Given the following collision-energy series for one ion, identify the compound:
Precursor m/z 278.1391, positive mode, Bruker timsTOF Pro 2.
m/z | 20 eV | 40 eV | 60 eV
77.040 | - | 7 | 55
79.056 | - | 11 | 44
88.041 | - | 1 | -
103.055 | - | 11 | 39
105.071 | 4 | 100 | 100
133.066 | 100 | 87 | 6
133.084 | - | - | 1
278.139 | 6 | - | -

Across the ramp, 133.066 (C9H9O+) is the base peak at the low end and 105.071 (C8H9+) at the high end.
1. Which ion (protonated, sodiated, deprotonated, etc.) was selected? [M+H]+
2. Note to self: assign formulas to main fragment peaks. 133.066 C9H9O+, 105.071 C8H9+, 103.055 C8H7+, 79.056 C6H7+, 77.040 C6H5+
3. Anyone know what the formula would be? C15H19NO4
4. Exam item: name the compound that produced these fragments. 2-[4-(2,5-dimethylbenzoyl)morpholin-2-yl]acetic acid
5. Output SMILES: Cc1ccc(C)c(C(=O)N2CCOC(CC(=O)O)C2)c1
